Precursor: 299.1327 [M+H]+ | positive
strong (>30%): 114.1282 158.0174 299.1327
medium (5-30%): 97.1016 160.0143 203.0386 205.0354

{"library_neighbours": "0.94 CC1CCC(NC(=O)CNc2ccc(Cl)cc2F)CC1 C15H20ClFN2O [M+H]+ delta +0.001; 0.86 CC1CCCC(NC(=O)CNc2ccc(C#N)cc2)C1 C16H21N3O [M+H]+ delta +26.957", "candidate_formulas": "C11H21F2N2O3P (-1.2 ppm), C15H20ClFN2O (+2.0 ppm), C13H19FN4OS (-3.1 ppm), C8H14F4N8 (-7.8 ppm), C12H24ClFN2OS (-9.3 ppm); 31 CHNOPSFCl formulas within 10 ppm", "formula": "C15H20ClFN2O", "fragments": "203.0386 C8H9ClFN2O+; 158.0174 C7H6ClFN+; 114.1282 C7H16N+", "smiles": "CC1CCCCC1NC(=O)CNc1ccc(Cl)cc1F", "instrument": "Bruker timsTOF Pro 2", "collision_energy": "20 eV", "ccs": "173.5"}
